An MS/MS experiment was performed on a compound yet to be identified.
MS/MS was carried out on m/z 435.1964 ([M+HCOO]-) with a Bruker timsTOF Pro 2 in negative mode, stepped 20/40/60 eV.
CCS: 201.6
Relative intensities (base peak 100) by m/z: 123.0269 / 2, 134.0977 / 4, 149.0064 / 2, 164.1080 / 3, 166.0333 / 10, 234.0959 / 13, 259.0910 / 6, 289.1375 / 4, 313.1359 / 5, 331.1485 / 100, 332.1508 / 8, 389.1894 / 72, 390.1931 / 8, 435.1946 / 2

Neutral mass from [M+HCOO]-: 435.1964 - 44.9982 = 390.1982 Da.
Of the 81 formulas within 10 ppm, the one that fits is C21H30N2O3S (+1.2 ppm, RDBE 8).
The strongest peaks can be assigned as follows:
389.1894 C21H29N2O3S-, loss of formic acid from the adduct (CH2O2)
331.1485 C18H23N2O2S-, loss of C4H8O3
289.1375 C16H21N2OS-, loss of C6H10O4
259.0910 C14H15N2OS-, loss of C8H16O4
234.0959 C13H16NOS-, loss of C9H15NO4
166.0333 C8H8NOS-, loss of C14H23NO4
164.1080 C10H14NO-, loss of C12H17NO4S
134.0977 C9H12N-, loss of C13H19NO5S
Matched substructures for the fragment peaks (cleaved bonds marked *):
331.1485 *CC(=O)NC1(C2CCN(C(=O)C3CC3c3ccsc3)CC2)CC1
289.1375 *NC1(C2CCN(C(=O)C3CC3c3ccsc3)CC2)CC1
234.0959 *C1CCN(C(=O)C2CC2c2ccsc2)CC1
166.0333 *N(*)C(=O)C1CC1c1ccsc1
Confirmed: c1cscc1C1CC1C(=O)N1CCC(C2(NC(=O)CC(C)(C)O)CC2)CC1 (C21H30N2O3S).
